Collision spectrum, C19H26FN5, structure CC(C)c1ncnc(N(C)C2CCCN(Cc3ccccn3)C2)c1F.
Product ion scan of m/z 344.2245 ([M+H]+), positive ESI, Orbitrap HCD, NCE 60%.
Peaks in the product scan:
{"ions": [[68.0490,7,"C4H6N+"],[82.0647,21,"C5H8N+"],[83.0725,27,"C5H9N+"],[92.0490,8,"C6H6N+"],[93.0569,13],[94.0647,9,"C6H8N+"],[96.0803,12,"C6H10N+"],[106.0647,100,"C7H8N+"],[110.0596,25],[121.0756,33,"C7H9N2+"],[158.0961,8,"C11H12N+"],[175.1229,54,"C11H15N2+"]]}
